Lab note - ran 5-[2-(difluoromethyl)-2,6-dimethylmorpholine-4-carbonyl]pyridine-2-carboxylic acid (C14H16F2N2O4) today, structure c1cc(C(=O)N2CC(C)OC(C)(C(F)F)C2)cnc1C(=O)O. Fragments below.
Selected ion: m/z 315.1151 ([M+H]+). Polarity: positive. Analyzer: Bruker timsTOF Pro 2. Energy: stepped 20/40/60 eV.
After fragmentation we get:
Tall [above 30% of base peak]: 192.084 [C8H12F2NO2+]; 315.115 [C14H17F2N2O4+]; 269.110 [C13H15F2N2O2+]; 297.105 [C14H15F2N2O3+]; 74.004 | Medium [5-30%]: 134.042 [C5H6F2NO+]; 114.035 [C5H5FNO+]; 84.044 [C4H6NO+]
CCS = 170.3
